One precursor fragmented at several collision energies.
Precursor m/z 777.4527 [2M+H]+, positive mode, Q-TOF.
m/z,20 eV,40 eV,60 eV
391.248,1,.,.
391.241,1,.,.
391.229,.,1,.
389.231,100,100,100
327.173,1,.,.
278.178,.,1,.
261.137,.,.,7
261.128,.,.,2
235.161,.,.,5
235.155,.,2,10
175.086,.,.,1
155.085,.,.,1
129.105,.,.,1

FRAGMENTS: 389.231 C19H29N6O3+; 235.155 C12H19N4O+
FORMULA: C19H28N6O3
SMILES: N1(C(=O)NC2CCC(C(N)=O)C2)CCc2nnc(N3CCCOCC3)cc2C1
